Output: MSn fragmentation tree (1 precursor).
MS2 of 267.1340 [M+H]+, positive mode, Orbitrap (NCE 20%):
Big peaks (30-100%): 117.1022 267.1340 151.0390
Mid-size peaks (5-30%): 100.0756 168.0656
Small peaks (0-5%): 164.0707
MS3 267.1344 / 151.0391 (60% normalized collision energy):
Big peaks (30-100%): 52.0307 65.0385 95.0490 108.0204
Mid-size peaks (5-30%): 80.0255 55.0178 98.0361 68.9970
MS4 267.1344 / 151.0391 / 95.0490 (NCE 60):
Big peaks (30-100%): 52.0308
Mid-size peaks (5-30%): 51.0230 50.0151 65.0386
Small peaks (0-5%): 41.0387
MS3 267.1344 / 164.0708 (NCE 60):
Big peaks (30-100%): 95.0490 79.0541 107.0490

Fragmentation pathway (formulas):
C13H19N2O4+, minus C5H12N2O gives C8H7O3+, minus C2O2 gives C6H7O+
C13H19N2O4+, minus C4H9NO2 gives C9H10NO2+
FORMULA: C13H18N2O4
SMILES: COc1ccc(O)c(C(=O)NCC2CNCCO2)c1
